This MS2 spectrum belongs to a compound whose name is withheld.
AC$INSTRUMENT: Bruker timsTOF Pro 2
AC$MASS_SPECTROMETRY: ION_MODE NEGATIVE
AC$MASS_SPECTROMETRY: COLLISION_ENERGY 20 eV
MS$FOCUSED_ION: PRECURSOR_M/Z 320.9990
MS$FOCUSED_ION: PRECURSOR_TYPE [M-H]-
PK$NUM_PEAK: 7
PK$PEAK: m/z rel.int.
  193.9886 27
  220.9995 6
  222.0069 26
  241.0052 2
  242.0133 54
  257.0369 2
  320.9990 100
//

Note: [M-H]- assumed; M = 320.9990 + 1.0073 = 322.0063 Da.
Taking C11H9F3N2O2S2 from the 102 candidates at 10 ppm (+1.6 ppm error, RDBE 7).
MS2 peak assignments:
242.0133 C10H5F3N2S-, loss of CH3O2S
220.9995 C10H3F2N2S-, loss of CH5FO2S
Structural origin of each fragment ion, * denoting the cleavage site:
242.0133 *Nc1ncc(Cc2ccc(F)c(F)c2F)s1
Spectrum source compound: c1(NS(C)(=O)=O)ncc(Cc2ccc(F)c(F)c2F)s1, C11H9F3N2O2S2.
